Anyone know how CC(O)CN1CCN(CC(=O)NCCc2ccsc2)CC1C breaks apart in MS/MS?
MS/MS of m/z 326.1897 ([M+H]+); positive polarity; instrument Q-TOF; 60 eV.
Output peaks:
70.066 <7> <C4H8N+>
72.082 <6> <C4H10N+>
82.066 <13> <C5H8N+>
83.061 <6> <C4H7N2+>
84.081 <14> <C5H10N+>
96.082 <6> <C6H10N+>
97.077 <10> <C5H9N2+>
98.097 <7> <C6H12N+>
100.076 <7> <C5H10NO+>
111.027 <19> <C6H7S+>
111.092 <100> <C6H11N2+>
156.126 <16> <C8H16N2O+>
Ion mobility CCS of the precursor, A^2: 176.4
